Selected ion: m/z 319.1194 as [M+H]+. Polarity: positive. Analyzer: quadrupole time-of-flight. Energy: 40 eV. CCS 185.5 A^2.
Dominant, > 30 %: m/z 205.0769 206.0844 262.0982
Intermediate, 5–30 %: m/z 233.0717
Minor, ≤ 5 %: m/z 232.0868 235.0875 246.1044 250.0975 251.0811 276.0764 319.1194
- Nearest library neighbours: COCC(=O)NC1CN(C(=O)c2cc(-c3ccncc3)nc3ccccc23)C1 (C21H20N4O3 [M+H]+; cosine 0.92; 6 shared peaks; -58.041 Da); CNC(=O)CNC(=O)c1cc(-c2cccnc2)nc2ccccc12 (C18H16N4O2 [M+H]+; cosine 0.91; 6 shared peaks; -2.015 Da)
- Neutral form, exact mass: 318.1117
- Neutral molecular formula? C18H14N4O2
- Identify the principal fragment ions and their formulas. 262.0982 C16H12N3O+, 206.0844 C14H10N2+, 205.0769 C14H9N2+
- Suggested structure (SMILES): O=C1CN(C(=O)c2cc(-c3cccnc3)nc3ccccc23)CN1
